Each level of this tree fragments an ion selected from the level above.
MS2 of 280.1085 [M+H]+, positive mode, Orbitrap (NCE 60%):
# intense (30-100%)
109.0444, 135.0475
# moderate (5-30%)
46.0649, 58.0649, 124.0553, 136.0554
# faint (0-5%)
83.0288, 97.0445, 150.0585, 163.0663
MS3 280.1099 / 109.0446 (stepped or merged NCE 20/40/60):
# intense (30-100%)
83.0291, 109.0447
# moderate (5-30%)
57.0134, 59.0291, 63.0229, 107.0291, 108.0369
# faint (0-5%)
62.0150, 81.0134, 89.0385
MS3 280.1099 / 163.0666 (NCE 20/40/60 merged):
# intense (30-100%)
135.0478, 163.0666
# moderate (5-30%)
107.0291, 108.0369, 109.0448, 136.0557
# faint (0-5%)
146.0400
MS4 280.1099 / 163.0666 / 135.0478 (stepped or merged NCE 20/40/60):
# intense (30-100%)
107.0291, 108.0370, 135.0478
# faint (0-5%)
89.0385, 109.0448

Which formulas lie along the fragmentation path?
C13H15FN3O3+, minus C6H9N3O3 gives C7H6F+
C13H15FN3O3+, minus C4H7NO3 gives C9H8FN2+, minus CH2N gives C8H6FN+
Formula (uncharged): C13H14FN3O3. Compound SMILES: CN(C)C(=O)Cn1c(Cc2ccc(F)cc2)noc1=O.
